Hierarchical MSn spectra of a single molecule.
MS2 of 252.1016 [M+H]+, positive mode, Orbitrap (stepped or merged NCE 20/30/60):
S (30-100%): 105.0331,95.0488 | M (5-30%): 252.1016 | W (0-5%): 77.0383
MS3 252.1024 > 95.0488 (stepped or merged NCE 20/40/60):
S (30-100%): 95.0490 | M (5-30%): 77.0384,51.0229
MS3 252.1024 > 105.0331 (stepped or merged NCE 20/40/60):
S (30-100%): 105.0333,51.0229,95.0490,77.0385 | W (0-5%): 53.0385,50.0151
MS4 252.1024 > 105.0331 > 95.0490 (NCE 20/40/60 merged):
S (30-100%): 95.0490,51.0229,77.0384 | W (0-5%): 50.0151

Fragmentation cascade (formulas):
C16H14NO2+ -(C9H9NO)-> C7H5O+
{"formula": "C16H13NO2", "class": "Indoles and derivatives / Benzoylindoles", "smiles": "c1c(C(=O)c2ccccc2)[nH]c2ccc(OC)cc12"}
